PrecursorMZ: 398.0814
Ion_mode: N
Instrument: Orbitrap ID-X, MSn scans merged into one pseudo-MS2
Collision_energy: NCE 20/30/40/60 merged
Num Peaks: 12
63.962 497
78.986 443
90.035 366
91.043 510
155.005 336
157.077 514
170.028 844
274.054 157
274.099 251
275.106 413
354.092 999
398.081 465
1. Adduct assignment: [M-H]-
2. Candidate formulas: C19H17N3O5S (-0.5 ppm), C12H20ClF2N7S2 (+2.1 ppm), C10H16F3N9OS2 (+3.9 ppm); 92 CHNOPSFCl formulas within 5 ppm
3. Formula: C19H17N3O5S
4. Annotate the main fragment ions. 354.092 C18H16N3O3S-; 170.028 C7H8NO2S-; 157.077 C10H9N2-
5. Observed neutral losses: CO2 (carbon dioxide) to 354.092
6. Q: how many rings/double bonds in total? 13
7. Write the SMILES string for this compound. CS(=O)(=O)c1cc(NC(=O)c2ccc(Cn3cccn3)cc2)cc(C(=O)O)c1
